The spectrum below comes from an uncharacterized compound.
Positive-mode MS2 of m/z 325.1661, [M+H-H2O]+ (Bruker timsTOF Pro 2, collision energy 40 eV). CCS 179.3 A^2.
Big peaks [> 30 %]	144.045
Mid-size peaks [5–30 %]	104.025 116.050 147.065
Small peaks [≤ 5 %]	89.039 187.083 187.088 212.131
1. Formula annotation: C18H22N4O3
2. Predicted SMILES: O=C(c1ccc(-n2ccnn2)cc1)N1CCOCC1C1CCCC1O
3. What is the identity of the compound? 2-{4-[4-(1H-1,2,3-triazol-1-yl)benzoyl]morpholin-3-yl}cyclopentan-1-ol
